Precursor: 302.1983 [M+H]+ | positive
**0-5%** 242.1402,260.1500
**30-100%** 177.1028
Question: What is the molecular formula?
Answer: C16H23N5O
Question: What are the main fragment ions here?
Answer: 177.1028 C10H13N2O+
Question: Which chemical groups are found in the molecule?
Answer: amide, pyrazole
Question: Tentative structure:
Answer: C1CCCCC1c1cc(C(=O)Nc2cnn(C(C)C)c2)n[nH]1
Question: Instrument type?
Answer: Bruker timsTOF Pro 2
Question: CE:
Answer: 40 eV
Question: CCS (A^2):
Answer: 185.5
